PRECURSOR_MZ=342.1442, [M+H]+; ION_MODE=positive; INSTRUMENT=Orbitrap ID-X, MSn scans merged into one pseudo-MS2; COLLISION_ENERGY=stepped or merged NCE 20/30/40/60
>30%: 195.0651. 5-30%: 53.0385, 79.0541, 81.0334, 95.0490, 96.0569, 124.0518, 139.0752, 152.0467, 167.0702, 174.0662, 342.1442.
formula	C18H19N3O4
groups	amide, methoxy, benzene ring, imidazole
smiles	COc1cc(C(=O)Nc2nc3ccccc3n2C)cc(OC)c1OC
